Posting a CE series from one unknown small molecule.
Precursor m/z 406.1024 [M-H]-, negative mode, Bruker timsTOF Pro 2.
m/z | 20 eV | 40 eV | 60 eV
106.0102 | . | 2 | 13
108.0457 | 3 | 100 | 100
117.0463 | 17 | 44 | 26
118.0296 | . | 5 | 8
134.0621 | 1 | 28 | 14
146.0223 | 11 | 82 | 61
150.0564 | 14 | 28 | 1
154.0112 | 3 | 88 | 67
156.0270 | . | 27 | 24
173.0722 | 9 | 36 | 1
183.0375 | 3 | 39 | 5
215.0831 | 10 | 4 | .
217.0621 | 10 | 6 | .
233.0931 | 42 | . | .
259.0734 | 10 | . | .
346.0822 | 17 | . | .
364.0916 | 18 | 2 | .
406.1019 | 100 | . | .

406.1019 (C19H15F3N3O4-) is most intense at low collision energy but is overtaken by 108.0457 (C6H6NO-) at high collision energy.
Question: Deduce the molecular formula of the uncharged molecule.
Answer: C19H16F3N3O4
Question: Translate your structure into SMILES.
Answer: CC(=O)N1CC(C(=O)NCC(=O)Nc2ccc(F)c(F)c2F)Oc2ccccc21
